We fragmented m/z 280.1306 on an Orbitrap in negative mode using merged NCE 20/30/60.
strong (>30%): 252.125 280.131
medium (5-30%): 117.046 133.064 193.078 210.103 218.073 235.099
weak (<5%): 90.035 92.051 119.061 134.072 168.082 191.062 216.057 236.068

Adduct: [M-H]-
Formula: C14H15N7
Smiles: N=C(N)c1ccc(N=NNc2ccc(C(=N)N)cc2)cc1
Name: Diminazene
